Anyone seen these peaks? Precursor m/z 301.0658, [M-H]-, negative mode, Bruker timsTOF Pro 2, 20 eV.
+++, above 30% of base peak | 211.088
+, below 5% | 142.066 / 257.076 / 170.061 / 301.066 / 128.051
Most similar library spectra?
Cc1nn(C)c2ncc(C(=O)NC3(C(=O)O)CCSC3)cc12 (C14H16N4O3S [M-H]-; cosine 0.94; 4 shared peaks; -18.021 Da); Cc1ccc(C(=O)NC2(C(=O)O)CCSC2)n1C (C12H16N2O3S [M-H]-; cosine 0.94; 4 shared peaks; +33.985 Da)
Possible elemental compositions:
C15H14N2O3S (+1.9 ppm), C13H19O4PS (-3.6 ppm), C11H20ClFO4S (-8.0 ppm); 59 CHNOPSFCl formulas within 10 ppm
What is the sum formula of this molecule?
C15H14N2O3S
State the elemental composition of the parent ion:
C15H13N2O3S-
Equivalents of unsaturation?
10
Annotation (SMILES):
O=C(NC1(C(=O)O)CCSC1)c1nccc2ccccc12
